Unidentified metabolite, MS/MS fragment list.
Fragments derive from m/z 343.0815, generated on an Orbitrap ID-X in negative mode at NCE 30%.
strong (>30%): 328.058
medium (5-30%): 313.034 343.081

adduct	[M-H]-
precursor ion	C18H15O7-
neutral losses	CH3 (a methyl radical) to 328.058
formula	C18H16O7
rdbe	11
class	Benzenoids > Anthracenes
smiles	COc1cc2c(c(O)c1OC)C(=O)c1c(cc(C)c(O)c1OC)C2=O
name	Obtusin
